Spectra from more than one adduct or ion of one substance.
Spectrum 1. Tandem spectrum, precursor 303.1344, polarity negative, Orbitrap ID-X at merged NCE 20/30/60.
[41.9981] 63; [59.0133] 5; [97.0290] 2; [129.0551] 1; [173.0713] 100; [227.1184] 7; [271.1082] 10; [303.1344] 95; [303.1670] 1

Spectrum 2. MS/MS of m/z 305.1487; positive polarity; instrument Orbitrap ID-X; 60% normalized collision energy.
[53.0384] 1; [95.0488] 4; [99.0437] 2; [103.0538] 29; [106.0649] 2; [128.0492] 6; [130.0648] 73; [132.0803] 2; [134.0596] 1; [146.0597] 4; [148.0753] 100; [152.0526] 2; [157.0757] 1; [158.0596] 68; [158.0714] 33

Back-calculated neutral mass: 304.1417 from 303.1344 as [M-H]-; 304.1414 from 305.1487 as [M+H]+.
Chemical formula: C16H20N2O4. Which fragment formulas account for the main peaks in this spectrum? from the [M-H]- precursor, 271.1082 C15H15N2O3-; 227.1184 C14H15N2O-; 173.0713 C10H9N2O-; 59.0133 C2H3O2-; 41.9981 CNO-. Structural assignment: n1(C)ccc2c(C(=O)NC(C)(COC)CC(=O)O)cccc21.
